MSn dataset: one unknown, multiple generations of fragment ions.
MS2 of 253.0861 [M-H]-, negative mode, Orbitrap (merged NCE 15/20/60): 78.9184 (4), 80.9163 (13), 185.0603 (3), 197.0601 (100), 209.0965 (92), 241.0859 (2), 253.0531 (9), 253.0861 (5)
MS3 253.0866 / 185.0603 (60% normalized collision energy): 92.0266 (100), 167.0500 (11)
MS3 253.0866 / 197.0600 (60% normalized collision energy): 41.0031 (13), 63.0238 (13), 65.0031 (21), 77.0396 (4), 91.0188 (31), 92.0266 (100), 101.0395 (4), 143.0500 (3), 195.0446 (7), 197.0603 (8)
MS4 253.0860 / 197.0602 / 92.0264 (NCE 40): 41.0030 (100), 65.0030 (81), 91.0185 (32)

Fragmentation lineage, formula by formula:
C16H13O3-, minus C3H4O gives C13H9O2-
formula: C16H14O3
class: Benzenoids > Benzene and substituted derivatives > Benzophenones
smiles: CC(C(=O)O)c1cccc(C(=O)c2ccccc2)c1
name: Dexketoprofen
